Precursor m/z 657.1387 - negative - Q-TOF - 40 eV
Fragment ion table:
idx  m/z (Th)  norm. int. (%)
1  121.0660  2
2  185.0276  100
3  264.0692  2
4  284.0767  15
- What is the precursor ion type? [2M-H]-
- Molecular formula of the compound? C14H16FNO5S
- Give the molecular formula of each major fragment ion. 284.0767 C13H15FNO3S-
- Tentative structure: COc1ccc(S(=O)(=O)N2CCC=C(F)C2)c(CC(=O)O)c1
